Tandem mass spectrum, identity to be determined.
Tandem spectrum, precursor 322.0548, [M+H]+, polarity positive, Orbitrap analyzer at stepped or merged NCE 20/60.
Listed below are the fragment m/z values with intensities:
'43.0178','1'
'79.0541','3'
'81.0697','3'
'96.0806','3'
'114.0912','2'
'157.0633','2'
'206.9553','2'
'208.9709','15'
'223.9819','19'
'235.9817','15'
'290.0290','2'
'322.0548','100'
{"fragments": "235.9817 C9H7BrN3+, 223.9819 C8H7BrN3+, 208.9709 C8H6BrN2+", "formula": "C14H16BrN3O", "smiles": "OCC1CCCN(c2ncnc3ccc(Br)cc23)C1", "name": "[1-(6-bromoquinazolin-4-yl)piperidin-3-yl]methanol"}
